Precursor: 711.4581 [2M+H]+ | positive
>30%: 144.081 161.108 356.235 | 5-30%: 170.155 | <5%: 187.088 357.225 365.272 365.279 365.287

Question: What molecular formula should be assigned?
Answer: C21H29N3O2
Question: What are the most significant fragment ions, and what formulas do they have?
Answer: 356.235 C21H30N3O2+; 170.155 C10H20NO+; 161.108 C10H13N2+; 144.081 C10H10N+
Question: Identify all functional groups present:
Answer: urea, benzene ring, indole
Question: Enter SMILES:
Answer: O=C(NCCc1cccc2[nH]ccc12)NC1CCC2(CCOCC2)CC1
Question: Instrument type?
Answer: Bruker timsTOF Pro 2
Question: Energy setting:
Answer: stepped 20/40/60 eV
Question: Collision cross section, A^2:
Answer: 279.3
